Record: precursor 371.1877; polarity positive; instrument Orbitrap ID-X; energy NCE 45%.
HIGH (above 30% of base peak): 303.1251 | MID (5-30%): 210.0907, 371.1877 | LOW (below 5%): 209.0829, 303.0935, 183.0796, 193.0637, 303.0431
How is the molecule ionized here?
[M+H]+
Precursor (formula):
C23H23N4O+
From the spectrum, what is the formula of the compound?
C23H22N4O
Unsaturation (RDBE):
15
What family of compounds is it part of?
Diphenylethers
Can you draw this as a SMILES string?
Nc1ncnc2c1c(-c1ccc(Oc3ccccc3)cc1)cn2C1CCCC1
